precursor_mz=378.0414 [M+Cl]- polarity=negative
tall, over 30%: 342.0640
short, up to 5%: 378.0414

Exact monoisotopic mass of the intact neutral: 343.0715
Candidate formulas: C11H15F2NO9 (+1.5 ppm), C13H12F3N5OS (+1.6 ppm), C8H16F3NO10 (-1.8 ppm), C12H17ClF3N3OS (-3.8 ppm), C14H14FNO8 (+4.8 ppm); 43 CHNOPSFCl formulas within 5 ppm
Which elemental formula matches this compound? C13H12F3N5OS
The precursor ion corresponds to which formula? C13H12ClF3N5OS-
Common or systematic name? N-[1-(5-Methyl-1,3,4-thiadiazol-2-yl)azetidin-3-yl]-6-(trifluoromethyl)pyridine-3-carboxamide
Assigned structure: s1c(C)nnc1N1CC(NC(=O)c2ccc(C(F)(F)F)nc2)C1
Instrument: Orbitrap ID-X
Which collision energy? NCE 15%
